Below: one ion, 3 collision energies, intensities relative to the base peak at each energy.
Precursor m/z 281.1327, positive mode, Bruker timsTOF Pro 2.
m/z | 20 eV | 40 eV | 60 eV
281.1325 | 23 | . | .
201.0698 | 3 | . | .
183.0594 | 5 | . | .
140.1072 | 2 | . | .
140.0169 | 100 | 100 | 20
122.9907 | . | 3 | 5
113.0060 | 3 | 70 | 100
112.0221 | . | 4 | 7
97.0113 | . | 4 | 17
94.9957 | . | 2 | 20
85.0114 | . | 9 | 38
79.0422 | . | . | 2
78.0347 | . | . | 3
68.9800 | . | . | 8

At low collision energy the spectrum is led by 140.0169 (C6H6NOS+); at high energy, 113.0060 (C5H5OS+) takes over.
ADDUCT	[M+H]+
FRAGMENTS	140.0169 C6H6NOS+, 113.0060 C5H5OS+, 97.0113 C5H5S+, 94.9957 C5H3S+, 85.0114 C4H5S+
FORMULA	C14H20N2O2S
SMILES	NC(=O)c1csc(CN2CCOCC23CCCC3)c1
